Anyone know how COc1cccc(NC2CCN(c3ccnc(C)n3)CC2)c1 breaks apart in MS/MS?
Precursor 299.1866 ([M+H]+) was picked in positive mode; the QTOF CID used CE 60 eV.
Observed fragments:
low abundance: m/z 77.0397 [C6H5+], 160.0869 [C9H10N3+]
less abundant: m/z 79.0297 [C4H3N2+], 80.0502 [C5H6N+], 81.0454 [C4H5N2+], 93.0454 [C5H5N2+], 107.0611 [C6H7N2+], 108.0685, 109.0761, 121.0765 [C7H9N2+], 133.0755 [C8H9N2+], 135.0920 [C8H11N2+], 136.0882 [C7H10N3+], 146.0612 [C9H8NO+], 162.1035 [C9H12N3+]
abundant: m/z 94.0531 [C5H6N2+], 122.0717 [C6H8N3+], 134.0721 [C7H8N3+], 148.0863 [C8H10N3+], 176.1188 [C10H14N3+]
CCS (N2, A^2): 182.7
